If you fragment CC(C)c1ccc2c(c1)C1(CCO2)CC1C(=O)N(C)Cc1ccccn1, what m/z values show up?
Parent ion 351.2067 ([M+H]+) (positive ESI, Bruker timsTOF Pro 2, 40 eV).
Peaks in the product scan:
strong (>30%): 123.0921 [C7H11N2+] 187.0762 [C12H11O2+]
medium (5-30%): 80.0499 [C5H6N+] 92.0497 [C6H6N+] 131.0863 [C10H11+] 141.0704 [C11H9+] 159.0810 [C11H11O+] 169.0659 [C12H9O+]
Collision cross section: 192.6
